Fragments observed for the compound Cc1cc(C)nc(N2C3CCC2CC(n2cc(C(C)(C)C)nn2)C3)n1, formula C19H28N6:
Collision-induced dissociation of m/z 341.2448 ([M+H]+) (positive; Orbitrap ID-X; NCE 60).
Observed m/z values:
67.0540, 40 C5H7+
91.0540, 14 C7H7+
93.0696, 23 C7H9+
95.0490, 4
124.0867, 100 C6H10N3+
136.0868, 16 C7H10N3+
148.0869, 8 C8H10N3+
162.1026, 7 C9H12N3+
174.1027, 18 C10H12N3+
175.1104, 5 C10H13N3+
188.1182, 16 C11H14N3+
216.1497, 31 C13H18N3+
